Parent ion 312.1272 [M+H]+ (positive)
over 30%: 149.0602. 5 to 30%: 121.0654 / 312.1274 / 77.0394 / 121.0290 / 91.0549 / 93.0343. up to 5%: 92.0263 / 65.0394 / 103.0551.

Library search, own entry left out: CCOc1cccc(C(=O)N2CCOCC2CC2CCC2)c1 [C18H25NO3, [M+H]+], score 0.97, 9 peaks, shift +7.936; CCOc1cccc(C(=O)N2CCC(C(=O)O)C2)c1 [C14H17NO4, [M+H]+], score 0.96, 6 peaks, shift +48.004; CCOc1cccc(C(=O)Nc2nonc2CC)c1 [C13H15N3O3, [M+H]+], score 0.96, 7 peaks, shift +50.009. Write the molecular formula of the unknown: C15H21NO4S. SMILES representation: CCOc1cccc(C(=O)N2CCCC(S(C)(=O)=O)C2)c1. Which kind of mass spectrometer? Bruker timsTOF Pro 2. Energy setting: stepped 20/40/60 eV. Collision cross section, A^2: 170.8.
